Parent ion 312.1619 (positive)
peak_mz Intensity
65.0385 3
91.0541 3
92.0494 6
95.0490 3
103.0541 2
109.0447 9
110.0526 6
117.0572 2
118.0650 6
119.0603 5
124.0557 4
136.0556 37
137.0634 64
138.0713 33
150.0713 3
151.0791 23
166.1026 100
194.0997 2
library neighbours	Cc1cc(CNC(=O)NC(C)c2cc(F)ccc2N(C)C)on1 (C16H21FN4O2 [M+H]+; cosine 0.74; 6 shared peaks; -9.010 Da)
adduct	[M+H]+
neutral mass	311.1546
formula	C17H18FN5
fragments	166.1026 C10H13FN+, 151.0791 C9H10FN+, 138.0713 C8H9FN+, 137.0634 C8H8FN+, 136.0556 C8H7FN+, 118.0650 C8H8N+, 109.0447 C7H6F+, 92.0494 C6H6N+
smiles	CCc1cc(NC(C)c2nnnn2-c2ccccc2)ccc1F
instrument	Orbitrap ID-X
collision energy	NCE 60%
